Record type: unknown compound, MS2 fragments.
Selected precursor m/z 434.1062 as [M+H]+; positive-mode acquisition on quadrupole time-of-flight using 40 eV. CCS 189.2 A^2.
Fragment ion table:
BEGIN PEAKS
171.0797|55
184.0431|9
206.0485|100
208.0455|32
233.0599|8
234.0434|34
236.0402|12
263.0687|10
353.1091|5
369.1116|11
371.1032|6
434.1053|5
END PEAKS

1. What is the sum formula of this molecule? C19H20ClN5O3S
2. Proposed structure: Cc1cc(C)n(-c2ccc(Cl)c(C(=O)NCCc3ccc(S(N)(=O)=O)cc3)n2)n1
